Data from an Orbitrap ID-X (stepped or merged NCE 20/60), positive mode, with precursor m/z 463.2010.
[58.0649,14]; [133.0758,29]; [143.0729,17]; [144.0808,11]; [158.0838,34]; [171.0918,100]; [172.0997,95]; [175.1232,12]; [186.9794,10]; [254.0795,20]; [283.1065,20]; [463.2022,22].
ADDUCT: [M+H]+
FORMULA: C25H26F4N2O2
FRAGMENTS: 175.1232 C11H15N2+, 172.0997 C11H12N2+, 171.0918 C11H11N2+, 158.0838 C10H10N2+, 143.0729 C10H9N+
CLASS: Quinolines and derivatives / Aminoquinolines and derivatives
SMILES: Cc1ccc2c(NCC(O)(CC(C)(C)c3cc(F)cc4c3OCC4)C(F)(F)F)cccc2n1
NAME: Mapracorat
